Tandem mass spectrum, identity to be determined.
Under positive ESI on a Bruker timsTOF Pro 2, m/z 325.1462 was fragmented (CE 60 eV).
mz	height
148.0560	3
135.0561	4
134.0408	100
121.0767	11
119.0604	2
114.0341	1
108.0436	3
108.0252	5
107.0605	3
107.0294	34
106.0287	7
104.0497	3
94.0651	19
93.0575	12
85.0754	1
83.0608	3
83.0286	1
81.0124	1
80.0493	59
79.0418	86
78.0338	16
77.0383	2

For [M+H]+ the neutral molecule weighs 325.1462 - 1.0073 = 324.1389.
A 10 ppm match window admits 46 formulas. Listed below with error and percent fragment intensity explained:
C18H17FN4O +0.9 ppm, 99%
C15H18F2N4O2 -2.6 ppm, 99%
C16H22FN2O2P -4.2 ppm, 99%
C17H22ClFN2O -4.8 ppm, 99%
C11H14F2N10 +5.6 ppm, 98%
Product-ion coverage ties C18H17FN4O with C15H18F2N4O2; formula assigned as C18H17FN4O (+0.9 ppm, RDBE 12).
Diagnostic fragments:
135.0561 C7H7N2O+, loss of C11H11FN2
134.0408 C8H5FN+, loss of C10H13N3O
107.0294 C7H4F+, loss of C11H14N4O
106.0287 C6H4NO+, loss of C12H14FN3
80.0493 C5H6N+, loss of C13H12FN3O
78.0338 C5H4N+, loss of C13H14FN3O
Result: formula C18H17FN4O, SMILES N#Cc1cc(CN2CCN(C(=O)c3ccncc3)CC2)ccc1F
